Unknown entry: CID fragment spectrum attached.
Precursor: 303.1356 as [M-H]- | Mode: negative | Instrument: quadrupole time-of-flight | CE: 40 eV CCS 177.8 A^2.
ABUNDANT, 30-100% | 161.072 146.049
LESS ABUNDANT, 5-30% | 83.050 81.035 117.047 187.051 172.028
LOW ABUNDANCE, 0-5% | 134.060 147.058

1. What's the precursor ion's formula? C16H19N2O4-
2. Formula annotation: C16H20N2O4
3. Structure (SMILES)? COC(=O)CCCCC(=O)Nc1cccc2c1CN(C)C2=O
4. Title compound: methyl 5-[(2-methyl-1-oxo-2,3-dihydro-1H-isoindol-4-yl)carbamoyl]pentanoate
